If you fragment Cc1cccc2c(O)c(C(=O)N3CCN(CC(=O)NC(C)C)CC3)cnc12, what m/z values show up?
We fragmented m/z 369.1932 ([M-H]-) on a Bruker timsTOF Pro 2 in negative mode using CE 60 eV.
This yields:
{"msms": [[158.0615, 100], [157.0536, 99], [270.1259, 71], [171.0695, 46], [184.0774, 26], [129.0579, 22], [227.0832, 22], [185.0484, 10], [213.0675, 9], [284.1399, 8], [201.0669, 7], [183.0565, 7], [229.0984, 6], [268.1102, 6], [215.0819, 5], [282.1242, 4], [250.0996, 4], [196.0676, 4], [197.0719, 4], [255.1136, 3]]}
